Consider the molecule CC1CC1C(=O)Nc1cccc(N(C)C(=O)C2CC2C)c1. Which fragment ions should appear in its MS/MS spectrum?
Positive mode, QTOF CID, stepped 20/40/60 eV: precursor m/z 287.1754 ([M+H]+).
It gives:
+++ (>30%)	123.0925 [C7H11N2+] 205.1340 [C12H17N2O+] 231.1142 [C13H15N2O2+] 287.1757 [C17H23N2O2+]
++ (5-30%)	83.0503 [C5H7O+] 106.0662 [C7H8N+] 108.0694 121.0767 [C7H9N2+] 149.0718 [C8H9N2O+] 203.1186 [C12H15N2O+] 206.1328 269.1662 [C17H21N2O+]
+ (<5%)	92.0505 [C6H6N+] 96.0816 [C6H10N+] 188.1055 213.1032 [C13H13N2O+]
Ion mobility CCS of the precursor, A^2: 174.6
